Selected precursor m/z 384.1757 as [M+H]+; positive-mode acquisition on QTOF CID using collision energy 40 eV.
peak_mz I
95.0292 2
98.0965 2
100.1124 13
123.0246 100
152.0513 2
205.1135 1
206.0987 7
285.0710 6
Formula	C18H26FN3O3S
Smiles	CC1CCCCN1S(=O)(=O)NC1CCN(C(=O)c2ccccc2F)CC1
